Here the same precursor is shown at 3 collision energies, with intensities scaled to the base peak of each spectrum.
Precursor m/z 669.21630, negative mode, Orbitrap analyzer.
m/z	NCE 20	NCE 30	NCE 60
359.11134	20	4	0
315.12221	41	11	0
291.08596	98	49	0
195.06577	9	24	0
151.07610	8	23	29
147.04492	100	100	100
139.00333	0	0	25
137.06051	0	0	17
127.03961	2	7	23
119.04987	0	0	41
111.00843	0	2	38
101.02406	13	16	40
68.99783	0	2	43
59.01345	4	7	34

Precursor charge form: [M-H]-. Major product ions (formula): 359.11134 C19H19O7-, 315.12221 C18H19O5-, 291.08596 C15H15O6-, 195.06577 C10H11O4-, 151.07610 C9H11O2-, 147.04492 C9H7O2-, 139.00333 C6H3O4-, 137.06051 C8H9O2-. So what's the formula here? C34H38O14. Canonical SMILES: COC(=O)C1=COC(OC2OC(CO)C(O)C(O)C2O)C(=CCOC(=O)C=Cc2ccccc2)C1CC(=O)OCCc1ccc(O)cc1.
